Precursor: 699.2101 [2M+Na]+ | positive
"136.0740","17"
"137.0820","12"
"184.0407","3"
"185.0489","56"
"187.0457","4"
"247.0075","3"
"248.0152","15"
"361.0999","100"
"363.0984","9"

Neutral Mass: 338.1100
Formula: C16H19FN2O3S
Fragments: 248.0152 C10H8FNNaO2S+, 136.0740 C6H11NNaO+
Groups: amide; benzene ring; aryl fluoride
Smiles: CCCNC(=O)C(C)S(=O)Cc1coc(-c2cccc(F)c2)n1
Name: 2-{[2-(3-fluorophenyl)-1,3-oxazol-4-yl]methanesulfinyl}-N-propylpropanamide
Instrument: Bruker timsTOF Pro 2
Collision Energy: 40 eV
Ccs: 276.4
